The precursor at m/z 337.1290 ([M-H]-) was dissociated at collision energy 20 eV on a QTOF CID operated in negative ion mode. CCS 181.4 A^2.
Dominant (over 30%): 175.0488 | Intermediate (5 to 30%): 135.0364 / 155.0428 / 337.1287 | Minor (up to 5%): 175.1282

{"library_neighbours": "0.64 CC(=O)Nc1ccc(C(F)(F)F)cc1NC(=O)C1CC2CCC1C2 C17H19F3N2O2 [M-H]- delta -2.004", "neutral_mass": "338.1354", "formula": "C16H17F3N4O", "fragments": "175.0488 C7H6F3N2-, 155.0428 C7H5F2N2-, 135.0364 C7H4FN2-", "name": "3-[5-methyl-6-(trifluoromethyl)pyridin-3-yl]-1-[2-(2-methylpyridin-3-yl)ethyl]urea", "smiles": "Cc1cc(NC(=O)NCCc2cccnc2C)cnc1C(F)(F)F"}
